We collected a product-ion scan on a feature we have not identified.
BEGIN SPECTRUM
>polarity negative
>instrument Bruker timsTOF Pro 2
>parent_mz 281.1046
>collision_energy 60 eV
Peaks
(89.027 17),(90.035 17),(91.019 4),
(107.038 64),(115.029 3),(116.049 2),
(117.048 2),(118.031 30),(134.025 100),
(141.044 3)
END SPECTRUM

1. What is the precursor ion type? [M-H]-
2. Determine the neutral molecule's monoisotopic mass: 282.1117
3. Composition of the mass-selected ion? C15H13N4O2-
4. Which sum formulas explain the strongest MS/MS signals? 134.025 C7H4NO2-, 118.031 C7H4NO-, 91.019 C6H3O-, 90.035 C6H4N-, 89.027 C6H3N-
5. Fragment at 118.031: C7H4NO-
6. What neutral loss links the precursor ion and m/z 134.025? C8H9N3
7. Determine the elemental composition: C15H14N4O2
8. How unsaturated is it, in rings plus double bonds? 11
9. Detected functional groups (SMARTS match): amide; phenol; benzene ring
10. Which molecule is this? 1-ethyl-N-(2-hydroxyphenyl)-1H-1,2,3-benzotriazole-5-carboxamide
11. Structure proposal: c1(NC(=O)c2ccc3c(c2)nnn3CC)ccccc1O
